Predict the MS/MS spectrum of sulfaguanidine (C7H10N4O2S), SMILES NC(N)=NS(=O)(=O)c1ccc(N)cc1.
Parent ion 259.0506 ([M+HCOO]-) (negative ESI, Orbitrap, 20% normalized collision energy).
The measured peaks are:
**medium (5-30%)** 171.0226, 44.9977
**strong (30-100%)** 213.0443 [C7H9N4O2S-]
